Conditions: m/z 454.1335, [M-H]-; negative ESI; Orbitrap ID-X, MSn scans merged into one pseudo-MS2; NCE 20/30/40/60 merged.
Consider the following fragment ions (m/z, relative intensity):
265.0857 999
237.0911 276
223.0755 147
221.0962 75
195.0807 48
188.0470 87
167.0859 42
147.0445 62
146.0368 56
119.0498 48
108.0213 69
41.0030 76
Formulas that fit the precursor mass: C12H23ClF5N9S (+0.4 ppm), C24H25NO6S (+1.1 ppm), C25H18FN5O3 (+3.1 ppm), C17H34Cl2F2NO2PS (+3.2 ppm); 132 CHNOPSFCl formulas within 5 ppm. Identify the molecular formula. C24H25NO6S. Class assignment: Carboxylic acids and derivatives / Amino acids, peptides, and analogues. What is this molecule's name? EiM07-17099. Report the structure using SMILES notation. CSCCC(NC(=O)COc1ccc2c(C)c(Cc3ccccc3)c(=O)oc2c1)C(=O)O.
